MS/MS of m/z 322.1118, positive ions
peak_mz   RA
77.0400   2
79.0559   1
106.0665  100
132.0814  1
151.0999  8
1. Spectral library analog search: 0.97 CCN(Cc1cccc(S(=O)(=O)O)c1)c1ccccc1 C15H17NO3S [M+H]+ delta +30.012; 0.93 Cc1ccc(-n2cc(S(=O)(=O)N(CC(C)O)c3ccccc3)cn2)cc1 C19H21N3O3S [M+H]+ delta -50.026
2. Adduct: [M+H]+
3. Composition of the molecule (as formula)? C16H19NO4S
4. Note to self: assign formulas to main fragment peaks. 151.0999 C9H13NO+, 106.0665 C7H8N+
5. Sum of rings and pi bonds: 8
6. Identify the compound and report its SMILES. COc1ccccc1S(=O)(=O)N(CC(C)O)c1ccccc1
7. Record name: N-(2-hydroxypropyl)-2-methoxy-N-phenylbenzene-1-sulfonamide
8. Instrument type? Bruker timsTOF Pro 2
9. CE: 40 eV
10. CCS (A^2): 164.1
